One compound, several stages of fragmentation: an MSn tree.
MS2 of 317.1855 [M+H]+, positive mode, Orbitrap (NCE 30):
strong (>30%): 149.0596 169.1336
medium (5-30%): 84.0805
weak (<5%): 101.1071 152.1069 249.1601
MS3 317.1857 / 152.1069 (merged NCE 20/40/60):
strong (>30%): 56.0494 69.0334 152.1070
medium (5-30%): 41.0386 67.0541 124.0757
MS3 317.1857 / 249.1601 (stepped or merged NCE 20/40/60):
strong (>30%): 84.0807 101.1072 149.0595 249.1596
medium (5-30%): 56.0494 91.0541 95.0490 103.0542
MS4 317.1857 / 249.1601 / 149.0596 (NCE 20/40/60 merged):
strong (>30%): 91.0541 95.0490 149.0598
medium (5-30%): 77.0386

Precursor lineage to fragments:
C18H25N2O3+, minus C9H11NO2 gives C9H14NO+
C18H25N2O3+, minus C4H4O gives C14H21N2O2+, minus C5H12N2 gives C9H9O2+
{"formula": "C18H24N2O3", "smiles": "CCc1ccc(O)c(C(=O)N2CCC(NC(=O)C3CC3)CC2)c1"}
